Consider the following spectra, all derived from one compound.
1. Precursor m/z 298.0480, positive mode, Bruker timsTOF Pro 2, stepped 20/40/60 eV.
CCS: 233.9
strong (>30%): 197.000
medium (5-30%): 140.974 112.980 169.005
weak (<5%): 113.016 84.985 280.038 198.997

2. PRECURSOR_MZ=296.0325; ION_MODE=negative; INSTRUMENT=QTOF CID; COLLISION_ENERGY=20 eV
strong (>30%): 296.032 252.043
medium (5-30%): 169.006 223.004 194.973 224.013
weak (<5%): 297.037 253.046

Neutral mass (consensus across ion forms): 297.0407 from 298.0480 as [M+H]+; 297.0398 from 296.0325 as [M-H]-
What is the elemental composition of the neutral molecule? C13H12ClNO5
Annotate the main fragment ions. from the [M-H]- precursor, 252.043 C12H11ClNO3-, 224.013 C10H7ClNO3-, 194.973 C8H2ClNO3-, 169.006 C8H6ClO2-
Structure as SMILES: O=C(NC1(C(=O)O)CC1)c1cc(Cl)c2c(c1)OCCO2
Common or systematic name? 1-(8-chloro-2,3-dihydro-1,4-benzodioxine-6-amido)cyclopropane-1-carboxylic acid
